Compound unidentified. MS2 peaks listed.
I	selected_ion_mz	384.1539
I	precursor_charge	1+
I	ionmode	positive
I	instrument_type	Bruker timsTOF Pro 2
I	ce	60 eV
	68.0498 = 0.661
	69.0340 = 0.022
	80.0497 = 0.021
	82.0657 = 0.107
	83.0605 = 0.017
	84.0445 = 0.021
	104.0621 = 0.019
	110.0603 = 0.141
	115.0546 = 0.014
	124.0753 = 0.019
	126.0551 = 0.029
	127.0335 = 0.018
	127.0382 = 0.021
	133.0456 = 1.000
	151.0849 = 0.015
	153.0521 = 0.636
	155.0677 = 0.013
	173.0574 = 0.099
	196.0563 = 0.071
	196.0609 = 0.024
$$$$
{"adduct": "[M+H]+", "formula": "C18H20F3N3O3", "name": "N-[(3,5-dimethyl-1,2-oxazol-4-yl)methyl]-N-methyl-N'-{1-[3-(trifluoromethyl)phenyl]ethyl}ethanediamide", "smiles": "Cc1noc(C)c1CN(C)C(=O)C(=O)NC(C)c1cccc(C(F)(F)F)c1"}
